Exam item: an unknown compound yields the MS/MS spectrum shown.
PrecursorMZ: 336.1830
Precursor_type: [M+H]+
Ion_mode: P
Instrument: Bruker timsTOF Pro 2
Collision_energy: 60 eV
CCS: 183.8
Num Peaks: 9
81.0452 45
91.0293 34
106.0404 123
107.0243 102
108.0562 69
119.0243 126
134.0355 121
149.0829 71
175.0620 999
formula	C19H21N5O
smiles	Cc1nc2ccc(NC(=O)NCC3(C)Cc4ccccc4C3)cn2n1
